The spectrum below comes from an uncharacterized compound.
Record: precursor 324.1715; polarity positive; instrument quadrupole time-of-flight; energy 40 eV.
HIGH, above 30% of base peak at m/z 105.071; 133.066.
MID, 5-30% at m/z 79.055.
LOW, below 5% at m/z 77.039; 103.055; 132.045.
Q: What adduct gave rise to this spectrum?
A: [M+H]+
Q: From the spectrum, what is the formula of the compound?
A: C19H21N3O2
Q: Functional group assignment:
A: amide; urea; benzene ring
Q: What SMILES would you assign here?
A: Cc1ccc(C(=O)Nc2ccccc2CN2CCNC2=O)c(C)c1
